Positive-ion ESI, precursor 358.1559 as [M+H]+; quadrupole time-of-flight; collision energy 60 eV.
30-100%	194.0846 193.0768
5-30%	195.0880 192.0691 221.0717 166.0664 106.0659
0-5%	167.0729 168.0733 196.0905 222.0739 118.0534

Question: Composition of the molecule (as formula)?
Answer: C22H19N3O2
Question: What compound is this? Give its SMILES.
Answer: COCc1ccc(NC(=O)c2ccc(-n3cnc4ccccc43)cc2)cc1
Question: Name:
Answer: 4-(1H-1,3-benzodiazol-1-yl)-N-[4-(methoxymethyl)phenyl]benzamide
